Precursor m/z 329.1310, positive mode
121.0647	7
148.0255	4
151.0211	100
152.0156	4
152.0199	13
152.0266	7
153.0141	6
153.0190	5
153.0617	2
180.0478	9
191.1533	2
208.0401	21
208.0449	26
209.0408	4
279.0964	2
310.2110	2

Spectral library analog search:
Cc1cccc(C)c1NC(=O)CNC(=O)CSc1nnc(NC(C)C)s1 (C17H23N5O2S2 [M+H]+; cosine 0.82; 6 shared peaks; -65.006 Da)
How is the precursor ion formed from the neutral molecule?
[M+H]+
Deduce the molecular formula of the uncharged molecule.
C18H20N2O2S
Identify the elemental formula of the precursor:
C18H21N2O2S+
Fragment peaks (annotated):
180.0478 C9H10NOS+; 152.0156 C7H6NOS+; 151.0211 C8H7OS+
Best-matching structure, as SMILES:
CCc1ccccc1NC(=O)CNC(=O)c1cc2c(s1)CCC2
Which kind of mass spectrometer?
Bruker timsTOF Pro 2
Which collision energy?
20/40/60 eV combined
CCS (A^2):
261.2
